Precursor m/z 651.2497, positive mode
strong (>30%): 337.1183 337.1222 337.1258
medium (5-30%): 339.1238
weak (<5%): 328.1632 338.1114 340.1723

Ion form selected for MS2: [2M+Na]+. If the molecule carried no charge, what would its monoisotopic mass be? 314.1300. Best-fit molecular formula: C14H22N2O4S. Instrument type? Bruker timsTOF Pro 2. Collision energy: 20 eV. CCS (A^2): 239.2.
